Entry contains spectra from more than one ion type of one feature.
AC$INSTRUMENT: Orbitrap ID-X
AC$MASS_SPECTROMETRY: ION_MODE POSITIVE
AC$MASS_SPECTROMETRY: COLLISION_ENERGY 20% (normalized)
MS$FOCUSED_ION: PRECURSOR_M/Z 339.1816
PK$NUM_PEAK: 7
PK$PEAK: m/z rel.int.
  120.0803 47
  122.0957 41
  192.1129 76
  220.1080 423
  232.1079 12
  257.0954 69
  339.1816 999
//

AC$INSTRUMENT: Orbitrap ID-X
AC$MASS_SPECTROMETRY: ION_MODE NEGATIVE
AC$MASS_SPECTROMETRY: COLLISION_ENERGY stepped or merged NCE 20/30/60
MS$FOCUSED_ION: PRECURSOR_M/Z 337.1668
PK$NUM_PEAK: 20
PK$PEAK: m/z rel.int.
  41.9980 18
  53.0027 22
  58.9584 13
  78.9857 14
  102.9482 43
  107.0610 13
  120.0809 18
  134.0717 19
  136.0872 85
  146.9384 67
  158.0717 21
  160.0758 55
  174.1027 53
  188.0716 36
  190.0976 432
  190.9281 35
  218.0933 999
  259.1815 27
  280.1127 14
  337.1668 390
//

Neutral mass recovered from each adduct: 338.1743 from 339.1816 as [M+H]+, 338.1741 from 337.1668 as [M-H]-.
- Proposed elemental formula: C19H22N4O2
- Which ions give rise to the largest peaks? from the [M-H]- precursor, 218.0933 C11H12N3O2-; 190.0976 C10H12N3O-; 174.1027 C10H12N3-; 160.0758 C10H10NO-; 136.0872 C7H10N3-
- Identify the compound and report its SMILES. Cc1ccc(N2CC(C(=O)Nc3c4c(nn3C)CCC4)CC2=O)cc1
